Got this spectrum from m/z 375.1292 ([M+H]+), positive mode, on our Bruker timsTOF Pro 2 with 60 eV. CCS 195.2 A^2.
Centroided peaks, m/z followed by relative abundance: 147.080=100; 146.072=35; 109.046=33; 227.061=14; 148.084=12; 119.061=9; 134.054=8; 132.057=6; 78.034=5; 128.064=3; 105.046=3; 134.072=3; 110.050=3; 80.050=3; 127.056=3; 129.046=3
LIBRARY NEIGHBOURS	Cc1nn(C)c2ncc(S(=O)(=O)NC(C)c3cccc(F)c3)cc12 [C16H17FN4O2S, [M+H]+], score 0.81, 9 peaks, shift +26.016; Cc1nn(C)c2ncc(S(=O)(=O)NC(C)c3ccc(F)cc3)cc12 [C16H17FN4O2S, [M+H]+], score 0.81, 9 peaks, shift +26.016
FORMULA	C18H19FN4O2S
FRAGMENTS	134.072 C7H8N3+; 134.054 C9H7F+; 109.046 C7H6F+
SMILES	Fc1cccc(C2CC(NS(=O)(=O)c3cnc4c(c3)c(C)nn4C)C2)c1
